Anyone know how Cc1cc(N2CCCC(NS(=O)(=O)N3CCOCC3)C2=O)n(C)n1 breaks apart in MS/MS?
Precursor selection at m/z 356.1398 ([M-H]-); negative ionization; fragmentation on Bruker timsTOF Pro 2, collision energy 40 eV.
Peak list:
64.969	7	HO2S-
77.964	8	NO2S-
91.980	7	CH2NO2S-
110.073	18	C5H8N3-
150.023	100	C4H8NO3S-
165.033	78	C4H9N2O3S-
177.115	9	C9H13N4-
328.144	29	C13H22N5O3S-
